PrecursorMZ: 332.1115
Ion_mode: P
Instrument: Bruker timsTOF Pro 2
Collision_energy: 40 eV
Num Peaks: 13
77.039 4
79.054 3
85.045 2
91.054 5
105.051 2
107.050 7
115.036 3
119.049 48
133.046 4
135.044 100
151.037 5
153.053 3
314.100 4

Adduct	[M+H]+
Formula	C15H16F3NO4
Smiles	O=C(O)c1cccc(CNC(=O)C2(C(F)(F)F)CCOCC2)c1
Name	3-({[4-(trifluoromethyl)oxan-4-yl]formamido}methyl)benzoic acid
